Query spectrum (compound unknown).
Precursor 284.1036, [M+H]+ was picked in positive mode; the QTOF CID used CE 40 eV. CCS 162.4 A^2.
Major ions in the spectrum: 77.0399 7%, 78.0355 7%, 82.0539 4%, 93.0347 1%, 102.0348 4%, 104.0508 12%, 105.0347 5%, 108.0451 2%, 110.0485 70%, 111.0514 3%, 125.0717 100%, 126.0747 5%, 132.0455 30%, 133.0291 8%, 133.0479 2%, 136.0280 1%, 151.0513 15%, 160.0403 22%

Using [M+H]+, the arithmetic 284.1036 - 1.0073 gives 283.0963 Da for M.
Filtering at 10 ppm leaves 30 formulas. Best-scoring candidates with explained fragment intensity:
C8H13N9OS -0.2 ppm, 97%
C12H14FN3O4 -1.8 ppm, 97%
C15H13N3O3 +2.2 ppm, 97%
C10H14ClN7O +5.3 ppm, 97%
Candidate C15H13N3O3 preferred (+2.2 ppm, RDBE 11); candidates such as C8H13N9OS achieve the same coverage only with more heteroatom kinds.
Given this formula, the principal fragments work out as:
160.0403 C9H6NO2+, loss of C6H8N2O
151.0513 C7H7N2O2+, loss of C8H7NO
132.0455 C8H6NO+, loss of C7H8N2O2
125.0717 C6H9N2O+, loss of C9H5NO2
110.0485 C5H6N2O+, loss of C10H8NO2
104.0508 C7H6N+, loss of C8H8N2O3
78.0355 C5H4N+, loss of C10H10N2O3
Substructures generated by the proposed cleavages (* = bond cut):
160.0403 *C(=O)Cc1noc2ccccc12
151.0513 *C(=O)Nc1ncccc1OC
132.0455 *Cc1noc2ccccc12
125.0717 *Nc1ncccc1OC
Structure: COc1cccnc1NC(=O)Cc1noc2ccccc12 (C15H13N3O3).
